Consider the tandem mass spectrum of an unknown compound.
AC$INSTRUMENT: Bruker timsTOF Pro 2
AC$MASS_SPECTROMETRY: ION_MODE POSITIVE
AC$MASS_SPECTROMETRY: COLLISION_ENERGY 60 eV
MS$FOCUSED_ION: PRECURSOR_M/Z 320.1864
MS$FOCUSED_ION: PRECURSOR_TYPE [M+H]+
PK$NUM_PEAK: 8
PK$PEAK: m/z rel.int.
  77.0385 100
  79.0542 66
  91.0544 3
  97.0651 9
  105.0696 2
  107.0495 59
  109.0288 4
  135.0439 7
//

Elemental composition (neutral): C18H25NO4. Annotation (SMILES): CC1(C)CN(C(=O)c2ccoc2C2CC2)CC2(CCCOC2)O1.
